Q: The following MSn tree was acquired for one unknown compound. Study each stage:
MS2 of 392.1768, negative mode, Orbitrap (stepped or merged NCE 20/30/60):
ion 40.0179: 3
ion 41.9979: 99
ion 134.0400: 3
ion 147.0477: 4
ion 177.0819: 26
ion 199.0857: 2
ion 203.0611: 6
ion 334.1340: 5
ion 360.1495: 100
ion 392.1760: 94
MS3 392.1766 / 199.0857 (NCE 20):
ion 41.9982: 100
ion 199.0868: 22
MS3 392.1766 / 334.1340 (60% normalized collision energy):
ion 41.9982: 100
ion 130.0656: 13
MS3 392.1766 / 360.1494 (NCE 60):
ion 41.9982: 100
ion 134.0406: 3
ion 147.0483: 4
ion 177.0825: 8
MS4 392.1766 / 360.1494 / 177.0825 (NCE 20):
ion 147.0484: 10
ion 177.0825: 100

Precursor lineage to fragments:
C23H23FN3O2-, minus CH4O gives C22H19FN3O-, minus C12H9NO gives C10H10FN2-
Q: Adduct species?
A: [M-H]-
Q: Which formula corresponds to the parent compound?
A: C23H24FN3O2
Q: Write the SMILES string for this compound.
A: COCCn1cc(CC(=O)NCCc2c[nH]c3ccc(F)cc23)c2ccccc21
